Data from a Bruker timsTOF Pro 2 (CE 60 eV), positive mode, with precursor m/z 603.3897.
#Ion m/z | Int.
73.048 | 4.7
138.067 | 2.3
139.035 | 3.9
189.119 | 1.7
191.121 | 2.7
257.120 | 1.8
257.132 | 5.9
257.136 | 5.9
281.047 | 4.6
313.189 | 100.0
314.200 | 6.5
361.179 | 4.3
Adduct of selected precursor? [2M+Na]+. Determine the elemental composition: C17H26N2O2. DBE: 6. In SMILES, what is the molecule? COc1ccccc1CN(C)C1CCN(C(C)(C)C)C1=O.
